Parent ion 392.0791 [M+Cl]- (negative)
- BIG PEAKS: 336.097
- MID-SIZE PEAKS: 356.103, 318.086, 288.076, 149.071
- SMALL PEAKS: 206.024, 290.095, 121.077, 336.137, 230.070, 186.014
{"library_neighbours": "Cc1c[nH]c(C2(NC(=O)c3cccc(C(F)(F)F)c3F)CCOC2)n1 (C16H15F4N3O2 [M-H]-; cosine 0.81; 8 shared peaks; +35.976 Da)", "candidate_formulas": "C16H15F4N3O2 (-1.0 ppm), C11H21FN3O7P (-1.2 ppm), C13H25ClNO6P (-3.1 ppm), C19H20ClN3S (+8.5 ppm), C11H16FN9O2S (-9.7 ppm); 89 CHNOPSFCl formulas within 10 ppm", "formula": "C16H15F4N3O2", "precursor_ion": "C16H15ClF4N3O2-", "fragments": "356.103 C16H14F4N3O2-, 336.097 C16H13F3N3O2-, 318.086 C16H11F3N3O-, 288.076 C15H9F3N3-, 149.071 C8H9N2O-", "smiles": "Cc1c[nH]c(C2(NC(=O)c3cc(C(F)(F)F)ccc3F)CCOC2)n1", "instrument": "Bruker timsTOF Pro 2", "collision_energy": "stepped 20/40/60 eV", "ccs": "183.6"}
